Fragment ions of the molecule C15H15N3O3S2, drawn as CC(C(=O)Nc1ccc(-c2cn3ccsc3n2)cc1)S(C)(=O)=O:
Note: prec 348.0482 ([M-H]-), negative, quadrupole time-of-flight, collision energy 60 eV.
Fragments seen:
BEGIN PEAKS
MZ 63.963 INT 39 <O2S->
MZ 73.983 INT 10
MZ 78.986 INT 100 <CH3O2S->
MZ 91.993 INT 69
MZ 107.016 INT 23 <C3H7O2S->
MZ 206.034 INT 3
MZ 206.039 INT 2
MZ 208.052 INT 2
MZ 208.058 INT 4
MZ 240.020 INT 2
END PEAKS
